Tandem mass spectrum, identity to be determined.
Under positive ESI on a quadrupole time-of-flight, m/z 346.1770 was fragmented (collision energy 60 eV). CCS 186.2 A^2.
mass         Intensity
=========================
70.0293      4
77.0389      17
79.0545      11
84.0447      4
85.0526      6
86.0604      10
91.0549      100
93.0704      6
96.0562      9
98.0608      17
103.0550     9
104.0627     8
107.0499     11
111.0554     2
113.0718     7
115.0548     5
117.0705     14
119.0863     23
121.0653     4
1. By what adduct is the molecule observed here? [M+H]+
2. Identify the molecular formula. C18H23N3O4
3. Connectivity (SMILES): Cc1nc(C2CN(C(=O)COc3cccc(C(C)C)c3)CCO2)no1
